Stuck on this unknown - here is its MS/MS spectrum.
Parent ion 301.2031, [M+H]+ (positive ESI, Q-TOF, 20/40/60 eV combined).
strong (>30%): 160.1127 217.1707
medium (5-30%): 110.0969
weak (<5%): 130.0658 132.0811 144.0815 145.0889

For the [M+H]+ case the neutral comes to 301.2031 - 1.0073 = 300.1958 Da.
My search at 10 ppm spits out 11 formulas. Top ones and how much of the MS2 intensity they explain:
C14H25FN4O2 -1.1 ppm, 6%
C17H24N4O +2.7 ppm, 100%
C10H21FN10 +7.8 ppm, 97%
Looks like C17H24N4O is the answer: fragments fit, +2.7 ppm, RDBE 8.
With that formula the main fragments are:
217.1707 C14H21N2+, loss of C3H4N2O
160.1127 C11H14N+, loss of C6H11N3O
145.0889 C10H11N+, loss of C7H14N3O
144.0815 C10H10N+, loss of C7H15N3O
110.0969 C7H12N+, loss of C10H13N3O
Note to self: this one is C(C)(c1nnc(C)o1)N1CCC(Nc2ccccc2C)CC1, C17H24N4O.
